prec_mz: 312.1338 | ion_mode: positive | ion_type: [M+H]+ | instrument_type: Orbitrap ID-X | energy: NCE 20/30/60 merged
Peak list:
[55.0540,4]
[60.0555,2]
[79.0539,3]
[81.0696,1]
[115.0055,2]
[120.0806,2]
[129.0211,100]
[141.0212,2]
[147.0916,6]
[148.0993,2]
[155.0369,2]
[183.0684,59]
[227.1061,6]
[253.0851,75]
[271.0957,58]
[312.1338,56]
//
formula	C12H18ClN7O
class	Pyrazines
smiles	NC(N)=NC(=O)c1nc(Cl)c(N2CCCCCC2)nc1N
name	n,n-hexamethyleneamiloride
